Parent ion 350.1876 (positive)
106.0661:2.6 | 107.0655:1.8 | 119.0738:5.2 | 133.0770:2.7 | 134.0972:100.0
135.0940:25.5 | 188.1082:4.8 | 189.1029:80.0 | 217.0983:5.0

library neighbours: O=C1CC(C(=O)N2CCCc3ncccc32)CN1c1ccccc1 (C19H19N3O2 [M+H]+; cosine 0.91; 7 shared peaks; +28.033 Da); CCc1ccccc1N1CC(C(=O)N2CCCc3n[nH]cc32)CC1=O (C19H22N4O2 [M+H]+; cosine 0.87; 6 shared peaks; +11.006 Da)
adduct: [M+H]+
candidate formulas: C9H26F2N7O3P (+0.1 ppm), C21H23N3O2 (+3.7 ppm), C18H27ClF3N (+5.5 ppm), C26H23N (-7.8 ppm), C15H28FN3O3S (-9.2 ppm); 38 CHNOPSFCl formulas within 10 ppm
formula: C21H23N3O2
name: 1-(4-ethylphenyl)-4-(1,2,3,4-tetrahydro-1,5-naphthyridine-1-carbonyl)pyrrolidin-2-one
smiles: c1ccnc2c1N(C(=O)C1CC(=O)N(c3ccc(CC)cc3)C1)CCC2
instrument: Bruker timsTOF Pro 2
collision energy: 40 eV
ccs: 198.6
